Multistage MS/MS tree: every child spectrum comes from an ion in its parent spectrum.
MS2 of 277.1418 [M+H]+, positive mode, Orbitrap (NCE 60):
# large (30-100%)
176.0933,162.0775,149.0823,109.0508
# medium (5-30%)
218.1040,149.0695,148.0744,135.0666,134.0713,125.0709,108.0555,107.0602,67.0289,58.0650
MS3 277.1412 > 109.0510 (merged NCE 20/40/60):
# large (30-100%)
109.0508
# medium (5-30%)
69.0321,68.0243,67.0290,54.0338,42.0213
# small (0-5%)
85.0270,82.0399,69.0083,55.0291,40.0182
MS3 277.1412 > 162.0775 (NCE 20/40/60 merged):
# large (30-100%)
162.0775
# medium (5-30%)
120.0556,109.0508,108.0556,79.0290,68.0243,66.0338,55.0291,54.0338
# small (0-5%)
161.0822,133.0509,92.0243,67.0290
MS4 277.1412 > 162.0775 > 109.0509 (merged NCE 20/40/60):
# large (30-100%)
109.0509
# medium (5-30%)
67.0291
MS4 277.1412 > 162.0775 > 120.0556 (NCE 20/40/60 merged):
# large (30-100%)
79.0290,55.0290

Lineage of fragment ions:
C12H17N6O2+ -(C5H9NO2)-> C7H8N5+ -(C3H3N)-> C4H5N4+
C12H17N6O2+ -(C5H9NO2)-> C7H8N5+ -(CH2N2)-> C6H6N3+
Q: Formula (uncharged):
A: C12H16N6O2
Q: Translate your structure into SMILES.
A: N1(c2cc(C)nc3ncnn23)CCOC(C(=O)NC)C1
